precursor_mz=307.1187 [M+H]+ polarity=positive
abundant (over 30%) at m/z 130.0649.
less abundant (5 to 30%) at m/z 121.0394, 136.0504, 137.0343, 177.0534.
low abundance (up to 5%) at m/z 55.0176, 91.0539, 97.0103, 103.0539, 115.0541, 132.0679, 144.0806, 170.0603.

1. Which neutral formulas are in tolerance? C17H14N4O2 (-0.8 ppm), C14H18ClF3N2 (+1.2 ppm), C10H20F2O8 (-3.9 ppm); 26 CHNOPSFCl formulas within 5 ppm
2. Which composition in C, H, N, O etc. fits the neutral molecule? C17H14N4O2
3. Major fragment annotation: 177.0534 C8H7N3O2+; 136.0504 C6H6N3O+; 130.0649 C9H8N+
4. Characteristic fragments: 130.0649 = indolylmethyl (quinolinium)
5. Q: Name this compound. 5-{5-[2-(1H-INDOL-3-YL)ETHYL]-1,2,4-OXADIAZOL-3-YL}-1,2-DIHYDROPYRIDIN-2-ONE
6. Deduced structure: O=c1ccc(-c2noc(CCc3c[nH]c4ccccc34)n2)c[nH]1
7. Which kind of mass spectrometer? Orbitrap ID-X
8. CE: NCE 60%
